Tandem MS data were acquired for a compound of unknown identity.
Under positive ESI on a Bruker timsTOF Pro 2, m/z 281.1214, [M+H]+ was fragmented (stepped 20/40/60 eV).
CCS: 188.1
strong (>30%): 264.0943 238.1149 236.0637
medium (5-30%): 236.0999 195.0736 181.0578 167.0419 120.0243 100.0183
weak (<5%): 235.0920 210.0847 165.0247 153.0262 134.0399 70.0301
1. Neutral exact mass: 280.1136
2. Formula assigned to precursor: C13H15F2N4O+
3. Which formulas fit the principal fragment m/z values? 264.0943 C13H12F2N3O+, 238.1149 C12H14F2N3+, 236.0999 C12H12F2N3+, 236.0637 C11H8F2N3O+, 181.0578 C9H7F2N2+
4. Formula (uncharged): C13H14F2N4O
5. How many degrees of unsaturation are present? 8
6. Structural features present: aniline nitrogen; nitrile; urea; benzene ring; aryl fluoride
7. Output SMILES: N#Cc1cc(F)c(N2CCCN(C(N)=O)CC2)c(F)c1
